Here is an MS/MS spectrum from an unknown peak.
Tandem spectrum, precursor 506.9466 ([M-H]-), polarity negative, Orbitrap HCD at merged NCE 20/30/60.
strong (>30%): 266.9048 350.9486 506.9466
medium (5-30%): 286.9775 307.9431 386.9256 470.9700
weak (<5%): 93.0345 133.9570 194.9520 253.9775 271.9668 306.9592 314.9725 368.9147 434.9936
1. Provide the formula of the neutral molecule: C22H12Cl4N2O4
2. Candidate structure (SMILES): O=C(c1ccccc1O)c1[nH]c(Cl)c(Cl)c1-n1c(C(=O)c2ccccc2O)cc(Cl)c1Cl
3. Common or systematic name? Marinopyrrole A
